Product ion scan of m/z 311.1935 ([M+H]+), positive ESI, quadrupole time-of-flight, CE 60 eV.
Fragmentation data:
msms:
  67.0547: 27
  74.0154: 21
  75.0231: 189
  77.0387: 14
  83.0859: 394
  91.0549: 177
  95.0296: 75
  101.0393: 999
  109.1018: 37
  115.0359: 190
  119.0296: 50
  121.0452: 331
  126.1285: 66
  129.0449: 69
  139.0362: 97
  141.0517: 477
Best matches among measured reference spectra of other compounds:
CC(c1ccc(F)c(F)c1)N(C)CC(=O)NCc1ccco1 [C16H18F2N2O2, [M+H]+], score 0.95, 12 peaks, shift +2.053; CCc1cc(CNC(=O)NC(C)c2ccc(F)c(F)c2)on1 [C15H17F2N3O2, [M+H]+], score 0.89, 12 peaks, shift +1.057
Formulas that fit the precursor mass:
C19H28ClF (-0.4 ppm), C12H22N8O2 (-1.1 ppm), C17H24F2N2O (+1.8 ppm), C14H31ClN2OS (+5.4 ppm), C12H27FN4O2S (+7.6 ppm); 19 CHNOPSFCl formulas within 10 ppm
Identify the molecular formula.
C17H24F2N2O
Precursor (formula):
C17H25F2N2O+
Annotated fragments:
141.0517 C8H7F2+; 121.0452 C8H6F+; 115.0359 C6H5F2+; 83.0859 C6H11+; 75.0231 C6H3+
Q: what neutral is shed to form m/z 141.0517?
C9H18N2O
State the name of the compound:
2-amino-3-cyclohexyl-N-[1-(3,4-difluorophenyl)ethyl]propanamide
Proposed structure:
CC(NC(=O)C(N)CC1CCCCC1)c1ccc(F)c(F)c1
